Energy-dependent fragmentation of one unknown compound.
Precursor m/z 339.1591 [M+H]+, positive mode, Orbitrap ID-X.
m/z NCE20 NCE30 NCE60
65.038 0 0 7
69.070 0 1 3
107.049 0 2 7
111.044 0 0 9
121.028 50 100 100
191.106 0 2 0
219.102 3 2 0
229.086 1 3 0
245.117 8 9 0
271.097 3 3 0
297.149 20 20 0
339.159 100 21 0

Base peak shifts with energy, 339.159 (C21H23O4+) first, then 121.028 (C7H5O2+) at the top of the ramp.
FRAGMENTS	297.149 C19H21O3+, 121.028 C7H5O2+
FORMULA	C21H22O4
CLASS	Phenylpropanoids and polyketides > Linear 1,3-diarylpropanoids
NAME	Licochalcone E
SMILES	C=C(C)C(C)c1cc(C=CC(=O)c2ccc(O)cc2)c(OC)cc1O
